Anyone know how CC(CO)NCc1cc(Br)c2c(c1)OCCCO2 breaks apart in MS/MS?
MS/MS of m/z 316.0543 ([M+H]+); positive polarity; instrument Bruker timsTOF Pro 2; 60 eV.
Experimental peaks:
mz,intensity,formula
78.0461,100,
212.9551,63,C8H6BrO2+
76.0302,50,
154.9491,50,C6H4Br+
200.9546,47,C7H6BrO2+
77.0382,45,C6H5+
CCS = 169.0
